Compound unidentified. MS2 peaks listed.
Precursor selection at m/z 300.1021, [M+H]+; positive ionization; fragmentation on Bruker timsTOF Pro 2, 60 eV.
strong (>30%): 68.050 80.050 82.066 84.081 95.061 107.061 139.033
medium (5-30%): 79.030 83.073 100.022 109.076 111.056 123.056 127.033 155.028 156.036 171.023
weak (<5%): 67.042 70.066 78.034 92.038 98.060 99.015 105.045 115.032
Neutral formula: C12H17N3O4S
Proposed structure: O=C(O)C1CCCCN1S(=O)(=O)c1cnc2n1CCC2
